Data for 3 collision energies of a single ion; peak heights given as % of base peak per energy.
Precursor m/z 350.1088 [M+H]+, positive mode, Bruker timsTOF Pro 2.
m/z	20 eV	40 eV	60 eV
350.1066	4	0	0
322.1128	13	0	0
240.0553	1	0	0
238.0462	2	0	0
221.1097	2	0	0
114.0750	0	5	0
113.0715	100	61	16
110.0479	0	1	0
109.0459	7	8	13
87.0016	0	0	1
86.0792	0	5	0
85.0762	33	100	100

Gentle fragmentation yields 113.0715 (C5H9N2O+) as the main ion, while stronger fragmentation makes 85.0762 (C4H9N2+) the main ion.
1. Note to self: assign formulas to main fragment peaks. 322.1128 C14H17FN5OS+; 113.0715 C5H9N2O+; 109.0459 C7H6F+; 85.0762 C4H9N2+
2. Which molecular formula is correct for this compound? C15H16FN5O2S
3. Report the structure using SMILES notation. O=C1CN(Cc2nnc(C(=O)NCc3ccc(F)cc3)s2)CCN1
